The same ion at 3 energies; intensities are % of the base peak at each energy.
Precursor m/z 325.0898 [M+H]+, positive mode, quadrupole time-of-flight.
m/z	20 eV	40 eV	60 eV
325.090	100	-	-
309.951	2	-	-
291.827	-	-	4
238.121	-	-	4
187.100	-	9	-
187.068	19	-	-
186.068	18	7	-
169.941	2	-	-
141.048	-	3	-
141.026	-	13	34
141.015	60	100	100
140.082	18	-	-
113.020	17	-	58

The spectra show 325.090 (C17H11F2N4O+) as the strongest signal at low energy, with 141.015 (C7H3F2O+) taking its place at high energy.
Chemical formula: C17H10F2N4O
Annotated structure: N#Cc1ccc(-n2nccc2NC(=O)c2ccc(F)cc2F)cc1
What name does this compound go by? N-[1-(4-cyanophenyl)-1H-pyrazol-5-yl]-2,4-difluorobenzamide
